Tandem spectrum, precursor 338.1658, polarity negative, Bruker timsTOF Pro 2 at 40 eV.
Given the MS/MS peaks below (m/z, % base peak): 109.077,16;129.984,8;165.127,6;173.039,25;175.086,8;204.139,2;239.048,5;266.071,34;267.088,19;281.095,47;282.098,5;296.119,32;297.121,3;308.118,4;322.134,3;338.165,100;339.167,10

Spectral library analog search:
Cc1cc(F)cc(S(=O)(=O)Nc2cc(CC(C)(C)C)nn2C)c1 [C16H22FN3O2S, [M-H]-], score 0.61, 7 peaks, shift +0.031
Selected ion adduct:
[M-H]-
Formula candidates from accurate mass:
C15H25N5O2S (+0.5 ppm), C13H27FN3O4P (+2.2 ppm), C11H25N5O7 (-6.8 ppm); 30 CHNOPSFCl formulas within 10 ppm
MolecularFormula:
C15H25N5O2S
For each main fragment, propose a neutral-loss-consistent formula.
296.119 C12H18N5O2S-, 281.095 C11H15N5O2S-, 266.071 C10H12N5O2S-
Double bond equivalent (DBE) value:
6
Give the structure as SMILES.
CC(C)n1cc(S(=O)(=O)Nc2cc(CC(C)(C)C)nn2C)cn1
Proper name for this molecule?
N-[3-(2,2-dimethylpropyl)-1-methyl-1H-pyrazol-5-yl]-1-(propan-2-yl)-1H-pyrazole-4-sulfonamide
